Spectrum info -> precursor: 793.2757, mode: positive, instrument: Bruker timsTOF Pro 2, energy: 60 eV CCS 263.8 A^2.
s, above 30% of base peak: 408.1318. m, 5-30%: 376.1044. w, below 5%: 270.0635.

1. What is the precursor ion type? [2M+Na]+
2. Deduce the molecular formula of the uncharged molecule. C23H19N3O3
3. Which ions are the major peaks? 408.1318 C23H19N3NaO3+; 270.0635 C15H9N3NaO+
4. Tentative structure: COC(C(=O)Nc1ccccc1-c1nc2ccccc2[nH]c1=O)c1ccccc1
